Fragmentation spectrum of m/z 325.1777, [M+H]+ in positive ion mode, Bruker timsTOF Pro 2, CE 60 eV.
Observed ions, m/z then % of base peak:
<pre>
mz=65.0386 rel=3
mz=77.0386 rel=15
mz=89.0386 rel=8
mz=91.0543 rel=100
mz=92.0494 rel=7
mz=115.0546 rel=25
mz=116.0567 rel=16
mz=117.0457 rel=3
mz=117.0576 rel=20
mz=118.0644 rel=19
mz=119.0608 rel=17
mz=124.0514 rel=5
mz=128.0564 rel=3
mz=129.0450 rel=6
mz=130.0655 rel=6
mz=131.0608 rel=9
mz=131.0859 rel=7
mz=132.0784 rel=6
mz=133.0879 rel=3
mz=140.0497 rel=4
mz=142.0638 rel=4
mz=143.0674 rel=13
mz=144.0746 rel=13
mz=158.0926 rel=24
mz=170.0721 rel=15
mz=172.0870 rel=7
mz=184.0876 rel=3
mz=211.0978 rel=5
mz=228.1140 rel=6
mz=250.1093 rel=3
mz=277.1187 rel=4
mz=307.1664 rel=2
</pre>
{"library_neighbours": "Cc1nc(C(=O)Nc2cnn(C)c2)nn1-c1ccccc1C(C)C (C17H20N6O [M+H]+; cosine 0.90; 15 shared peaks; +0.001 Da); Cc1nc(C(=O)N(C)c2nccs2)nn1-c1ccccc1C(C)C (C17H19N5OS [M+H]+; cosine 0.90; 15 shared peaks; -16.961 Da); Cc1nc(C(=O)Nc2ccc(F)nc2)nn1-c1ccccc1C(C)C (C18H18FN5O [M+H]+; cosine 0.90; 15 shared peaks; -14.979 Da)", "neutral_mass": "324.1699", "candidate_formulas": "C17H20N6O (+1.7 ppm), C14H21FN6O2 (-1.8 ppm), C13H25FN2O6 (+2.3 ppm), C12H26FN4O3P (-6.9 ppm), C11H25ClN6O3 (+8.5 ppm); 34 CHNOPSFCl formulas within 10 ppm", "formula": "C17H20N6O", "precursor_ion": "C17H21N6O+", "diagnostic_ions": "91.0543 = benzyl/tropylium, 77.0386 = phenyl", "rdbe": "11", "smiles": "Cc1nc(C(=O)Nc2ccn(C)n2)nn1-c1ccccc1C(C)C", "name": "5-methyl-N-(1-methyl-1H-pyrazol-3-yl)-1-[2-(propan-2-yl)phenyl]-1H-1,2,4-triazole-3-carboxamide"}
